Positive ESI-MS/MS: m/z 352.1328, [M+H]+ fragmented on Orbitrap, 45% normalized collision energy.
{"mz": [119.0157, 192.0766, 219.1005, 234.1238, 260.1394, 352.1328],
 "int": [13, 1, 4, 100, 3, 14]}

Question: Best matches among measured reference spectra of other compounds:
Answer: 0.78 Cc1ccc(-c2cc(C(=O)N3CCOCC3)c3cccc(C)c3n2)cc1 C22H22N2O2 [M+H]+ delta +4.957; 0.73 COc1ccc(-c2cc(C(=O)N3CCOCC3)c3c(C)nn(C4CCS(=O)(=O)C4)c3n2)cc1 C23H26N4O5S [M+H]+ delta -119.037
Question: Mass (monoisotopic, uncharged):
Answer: 351.1253
Question: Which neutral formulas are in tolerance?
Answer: C16H21N3O4S (+0.7 ppm), C14H23F2N3OS2 (+1.3 ppm), C11H24F3N3O2S2 (-1.9 ppm), C14H23FNO6P (+2.3 ppm), C18H23Cl2N3 (-3.9 ppm); 41 CHNOPSFCl formulas within 5 ppm
Question: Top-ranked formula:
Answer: C16H21N3O4S
Question: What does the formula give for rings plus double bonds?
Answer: 8
Question: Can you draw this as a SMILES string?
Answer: COC(=O)c1cc(C(C)C)nc2c1c(C)nn2C1CCS(=O)(=O)C1
